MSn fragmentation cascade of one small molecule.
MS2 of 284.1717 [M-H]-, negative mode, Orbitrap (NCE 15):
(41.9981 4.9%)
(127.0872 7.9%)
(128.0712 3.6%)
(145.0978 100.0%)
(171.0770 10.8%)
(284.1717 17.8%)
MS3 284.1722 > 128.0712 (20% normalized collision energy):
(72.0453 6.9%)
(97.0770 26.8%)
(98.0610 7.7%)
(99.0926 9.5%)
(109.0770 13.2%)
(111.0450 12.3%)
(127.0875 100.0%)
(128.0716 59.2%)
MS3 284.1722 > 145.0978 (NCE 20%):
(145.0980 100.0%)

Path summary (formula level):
C12H22N5O3- -(C6H12N4O)-> C6H10NO2-
C12H22N5O3- -(C6H9N3O)-> C6H13N2O2-
1. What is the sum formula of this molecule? C12H23N5O3
2. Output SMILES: CC1(CCCNC(=O)NCCCCC(N)C(=O)O)N=N1
3. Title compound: DiZPK
